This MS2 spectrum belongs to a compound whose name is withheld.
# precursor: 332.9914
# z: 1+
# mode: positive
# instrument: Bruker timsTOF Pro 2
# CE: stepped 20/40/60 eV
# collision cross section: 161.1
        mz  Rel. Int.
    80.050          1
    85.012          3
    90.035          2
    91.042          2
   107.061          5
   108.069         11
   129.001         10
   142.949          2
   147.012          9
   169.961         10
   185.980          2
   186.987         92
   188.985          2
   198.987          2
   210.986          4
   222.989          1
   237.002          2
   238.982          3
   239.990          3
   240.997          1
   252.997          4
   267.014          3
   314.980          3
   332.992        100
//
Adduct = [M+H]+
Formula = C11H13BrN2O3S
Smiles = Cc1cnc(NC(=O)C2CCS(=O)(=O)C2)c(Br)c1
